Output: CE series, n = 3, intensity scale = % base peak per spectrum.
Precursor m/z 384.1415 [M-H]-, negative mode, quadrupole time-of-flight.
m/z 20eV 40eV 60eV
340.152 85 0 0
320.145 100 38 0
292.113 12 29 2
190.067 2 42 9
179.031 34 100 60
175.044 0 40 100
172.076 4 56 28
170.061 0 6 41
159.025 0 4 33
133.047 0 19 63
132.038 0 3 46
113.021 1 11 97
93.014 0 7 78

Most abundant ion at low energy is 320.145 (C21H19FNO-); at high energy it is 175.044 (C10H6FNO-).
What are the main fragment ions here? 340.152 C21H20F2NO-; 320.145 C21H19FNO-; 190.067 C11H9FNO-; 179.031 C10H5F2O-; 175.044 C10H6FNO-; 172.076 C11H10NO-; 170.061 C11H8NO-; 159.025 C10H4FO-. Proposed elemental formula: C22H21F2NO3. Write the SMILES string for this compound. O=C(C1CC1c1cc(F)ccc1F)N1CCC(C(=O)O)(c2ccccc2)CC1.
